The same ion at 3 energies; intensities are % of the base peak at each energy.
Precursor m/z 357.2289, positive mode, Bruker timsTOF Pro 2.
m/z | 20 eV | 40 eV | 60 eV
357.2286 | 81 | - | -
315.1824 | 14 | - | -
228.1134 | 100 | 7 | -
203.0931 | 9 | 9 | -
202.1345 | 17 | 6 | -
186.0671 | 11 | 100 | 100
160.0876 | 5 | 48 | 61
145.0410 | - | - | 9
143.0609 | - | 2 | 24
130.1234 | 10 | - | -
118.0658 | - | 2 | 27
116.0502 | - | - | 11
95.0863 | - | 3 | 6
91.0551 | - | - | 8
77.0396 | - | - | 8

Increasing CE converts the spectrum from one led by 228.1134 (C13H14N3O+) to one led by 186.0671 (C10H8N3O+).
Selected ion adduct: [M+H]+
List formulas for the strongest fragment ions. 315.1824 C17H23N4O2+; 228.1134 C13H14N3O+; 202.1345 C12H16N3+; 186.0671 C10H8N3O+; 160.0876 C9H10N3+; 143.0609 C9H7N2+; 130.1234 C7H16NO+; 118.0658 C8H8N+
Neutral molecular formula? C20H28N4O2
Candidate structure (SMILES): CC(C)n1nc(-c2ccccc2)cc1NC(=O)NC1CCC(CO)CC1
